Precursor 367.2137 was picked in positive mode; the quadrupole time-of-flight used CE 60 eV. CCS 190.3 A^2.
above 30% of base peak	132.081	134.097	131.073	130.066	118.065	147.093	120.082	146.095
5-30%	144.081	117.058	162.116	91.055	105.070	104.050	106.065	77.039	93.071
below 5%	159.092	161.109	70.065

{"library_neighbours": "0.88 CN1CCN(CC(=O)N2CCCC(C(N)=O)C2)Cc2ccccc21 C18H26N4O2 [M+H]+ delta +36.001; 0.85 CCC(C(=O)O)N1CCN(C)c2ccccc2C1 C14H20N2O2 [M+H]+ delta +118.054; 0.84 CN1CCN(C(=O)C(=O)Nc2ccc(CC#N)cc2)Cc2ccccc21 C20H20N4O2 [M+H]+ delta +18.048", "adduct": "[M+H]+", "neutral_mass": "366.2056", "candidate_formulas": "C21H26N4O2 (+2.3 ppm), C11H27FN10OS (-2.7 ppm), C20H31ClN2O2 (-2.7 ppm), C11H30N10S2 (-8.8 ppm); 40 CHNOPSFCl formulas within 10 ppm", "formula": "C21H26N4O2", "fragments": "134.097 C9H12N+; 132.081 C9H10N+; 131.073 C9H9N+", "rdbe": "11", "smiles": "CNC(=O)c1cccc(NC(=O)C(C)N2CCN(C)c3ccccc3C2)c1"}
